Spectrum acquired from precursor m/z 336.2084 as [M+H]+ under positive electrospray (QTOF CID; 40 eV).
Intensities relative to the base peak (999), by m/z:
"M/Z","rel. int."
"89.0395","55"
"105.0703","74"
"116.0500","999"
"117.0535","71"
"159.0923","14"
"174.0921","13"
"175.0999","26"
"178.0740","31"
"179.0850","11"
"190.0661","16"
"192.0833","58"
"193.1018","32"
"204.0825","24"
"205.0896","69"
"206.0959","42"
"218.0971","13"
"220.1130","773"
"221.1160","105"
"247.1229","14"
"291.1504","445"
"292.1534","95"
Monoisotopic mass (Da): 335.1998
What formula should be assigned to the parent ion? C21H26N3O+
Dominant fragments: 291.1504 C19H19N2O+, 220.1130 C16H14N+, 116.0500 C8H6N+, 105.0703 C8H9+, 89.0395 C7H5+
Loss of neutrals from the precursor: C2H7N (dimethylamine or ethylamine) to 291.1504
MolecularFormula: C21H25N3O
Unsaturation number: 11
Structure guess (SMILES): c1c(C#N)cccc1CN(CCN(C)C)C(=O)Cc1cccc(C)c1
